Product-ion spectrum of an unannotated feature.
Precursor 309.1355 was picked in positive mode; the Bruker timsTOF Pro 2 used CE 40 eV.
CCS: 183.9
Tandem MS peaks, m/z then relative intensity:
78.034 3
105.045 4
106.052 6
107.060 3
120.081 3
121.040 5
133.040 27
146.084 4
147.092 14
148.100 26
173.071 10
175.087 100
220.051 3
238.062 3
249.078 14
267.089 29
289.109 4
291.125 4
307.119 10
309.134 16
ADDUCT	[M+H]+
PRECURSOR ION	C17H17N4O2+
FORMULA	C17H16N4O2
SMILES	c1cc(O)c(NC(=O)c2ccc(N3CCCC3)nc2)cc1C#N
